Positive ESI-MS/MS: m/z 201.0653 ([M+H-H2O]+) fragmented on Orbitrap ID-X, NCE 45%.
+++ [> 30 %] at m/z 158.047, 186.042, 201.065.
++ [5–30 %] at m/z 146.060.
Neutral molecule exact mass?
218.0691
Write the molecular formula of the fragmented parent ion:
C11H9N2O2+
Which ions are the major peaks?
186.042 C10H6N2O2+, 158.047 C9H6N2O+
Deduce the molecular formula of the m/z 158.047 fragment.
C9H6N2O+
Mass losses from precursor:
CH3 (a methyl radical) to 186.042
Write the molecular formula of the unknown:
C11H10N2O3
Unsaturation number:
8
Which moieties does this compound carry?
carboxylic acid; benzene ring
Propose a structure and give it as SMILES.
Cn1nc(CC(=O)O)c2ccccc2c1=O
